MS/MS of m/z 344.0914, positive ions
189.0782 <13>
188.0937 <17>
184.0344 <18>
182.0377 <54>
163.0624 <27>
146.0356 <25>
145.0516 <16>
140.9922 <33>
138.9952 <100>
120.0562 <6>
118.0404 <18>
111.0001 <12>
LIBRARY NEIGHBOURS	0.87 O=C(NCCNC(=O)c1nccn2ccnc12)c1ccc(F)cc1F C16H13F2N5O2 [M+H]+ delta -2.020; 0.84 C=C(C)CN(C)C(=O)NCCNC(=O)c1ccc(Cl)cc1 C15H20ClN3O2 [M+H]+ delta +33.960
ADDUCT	[M+H]+
NEUTRAL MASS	343.0836
FORMULA	C16H14ClN5O2
FRAGMENTS	182.0377 C9H9ClNO+; 146.0356 C7H4N3O+; 138.9952 C7H4ClO+
SMILES	O=C(NCCNC(=O)c1nccn2ccnc12)c1ccc(Cl)cc1
INSTRUMENT	Bruker timsTOF Pro 2
COLLISION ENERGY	40 eV
CCS	178.8
